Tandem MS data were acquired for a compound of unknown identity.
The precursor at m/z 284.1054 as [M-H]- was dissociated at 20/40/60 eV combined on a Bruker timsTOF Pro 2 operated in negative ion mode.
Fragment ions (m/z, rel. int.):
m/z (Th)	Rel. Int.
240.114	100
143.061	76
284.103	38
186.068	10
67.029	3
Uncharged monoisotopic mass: 285.1113. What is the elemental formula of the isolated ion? C15H14N3O3-. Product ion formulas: 240.114 C14H14N3O-; 186.068 C10H8N3O-; 143.061 C9H7N2-. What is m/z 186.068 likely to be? C10H8N3O-. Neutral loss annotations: CO2 (carbon dioxide) to 240.114. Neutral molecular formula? C15H15N3O3. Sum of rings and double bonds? 10. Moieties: carboxylic acid, amide, benzene ring, pyrrolidine, imidazole. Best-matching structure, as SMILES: O=C(O)C1CCN(C(=O)c2ccc(-n3ccnc3)cc2)C1. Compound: 1-[4-(1H-imidazol-1-yl)benzoyl]pyrrolidine-3-carboxylic acid.
